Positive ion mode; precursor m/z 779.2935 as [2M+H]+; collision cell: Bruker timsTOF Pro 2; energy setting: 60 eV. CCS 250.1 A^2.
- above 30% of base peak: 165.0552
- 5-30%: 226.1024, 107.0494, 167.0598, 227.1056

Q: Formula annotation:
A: C21H21F2NO4
Q: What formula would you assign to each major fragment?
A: 165.0552 C9H9O3+; 107.0494 C7H7O+
Q: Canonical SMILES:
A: CN(Cc1ccc(OCC(=O)O)cc1)C(=O)C1(c2c(F)cccc2F)CCC1
